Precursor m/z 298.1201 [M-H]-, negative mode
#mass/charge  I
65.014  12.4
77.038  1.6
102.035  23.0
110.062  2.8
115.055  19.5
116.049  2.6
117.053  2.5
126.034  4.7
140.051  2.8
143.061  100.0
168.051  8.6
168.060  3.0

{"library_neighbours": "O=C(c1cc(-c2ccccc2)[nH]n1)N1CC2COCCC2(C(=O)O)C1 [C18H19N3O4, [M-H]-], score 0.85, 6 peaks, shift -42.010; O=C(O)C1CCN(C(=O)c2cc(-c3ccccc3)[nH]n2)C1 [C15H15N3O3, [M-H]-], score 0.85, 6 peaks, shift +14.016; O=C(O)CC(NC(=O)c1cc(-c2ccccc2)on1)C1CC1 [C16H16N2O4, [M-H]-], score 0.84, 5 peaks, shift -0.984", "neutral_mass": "299.1270", "formula": "C16H17N3O3", "fragments": "143.061 C9H7N2-, 65.014 C3HN2-", "smiles": "O=C(O)C1CCCN(C(=O)c2cc(-c3ccccc3)[nH]n2)C1", "name": "1-(5-phenyl-1H-pyrazole-3-carbonyl)piperidine-3-carboxylic acid", "instrument": "Bruker timsTOF Pro 2", "collision_energy": "60 eV", "ccs": "174.0"}
